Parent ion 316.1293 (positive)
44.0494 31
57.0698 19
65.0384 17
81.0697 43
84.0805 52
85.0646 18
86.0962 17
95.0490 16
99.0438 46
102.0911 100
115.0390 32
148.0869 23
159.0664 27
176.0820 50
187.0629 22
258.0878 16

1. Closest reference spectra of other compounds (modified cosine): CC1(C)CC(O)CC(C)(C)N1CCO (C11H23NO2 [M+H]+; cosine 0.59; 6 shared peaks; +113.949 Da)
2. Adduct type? [M+H-H2O]+
3. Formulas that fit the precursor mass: C16H19N3O5 (+0.4 ppm), C22H17F2N (-1.0 ppm), C19H24ClNS (+2.4 ppm), C12H23F3NO4P (+2.7 ppm), C9H16F5N7O (-3.2 ppm); 26 CHNOPSFCl formulas within 5 ppm
4. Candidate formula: C16H19N3O5
5. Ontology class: Diazines / Pyrimidines and pyrimidine derivatives
6. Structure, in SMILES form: COC1=Cc2c(nc3n(c2=O)C(C)C(=O)NC3(O)C(C)C)OC=C1
7. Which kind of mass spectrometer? Orbitrap ID-X
8. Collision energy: 60% (normalized)
